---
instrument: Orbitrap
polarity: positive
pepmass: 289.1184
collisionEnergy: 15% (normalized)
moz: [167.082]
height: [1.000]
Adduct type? [M+H]+
Neutral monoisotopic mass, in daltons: 288.1110
Which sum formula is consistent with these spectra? C15H16N2O4
Main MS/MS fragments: 167.082 C8H11N2O2+
Annotated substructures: amide, phenol, benzene ring
Elucidated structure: c1(O)ccc2c(c1)OCCN(C(=O)c1ncoc1CC)C2
